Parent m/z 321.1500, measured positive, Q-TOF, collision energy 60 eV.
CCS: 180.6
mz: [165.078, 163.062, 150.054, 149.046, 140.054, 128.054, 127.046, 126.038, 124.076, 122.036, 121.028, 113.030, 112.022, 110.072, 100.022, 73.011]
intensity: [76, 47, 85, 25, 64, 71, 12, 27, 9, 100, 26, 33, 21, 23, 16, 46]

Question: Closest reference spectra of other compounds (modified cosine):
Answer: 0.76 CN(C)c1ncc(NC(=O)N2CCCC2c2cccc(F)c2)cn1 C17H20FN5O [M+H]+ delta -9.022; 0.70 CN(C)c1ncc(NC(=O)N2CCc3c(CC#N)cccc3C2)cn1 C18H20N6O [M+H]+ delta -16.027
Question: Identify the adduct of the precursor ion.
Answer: [M+H]+
Question: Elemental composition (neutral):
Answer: C14H20N6OS
Question: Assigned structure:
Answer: Cc1cnc(C(C)CNC(=O)Nc2cnc(N(C)C)nc2)s1
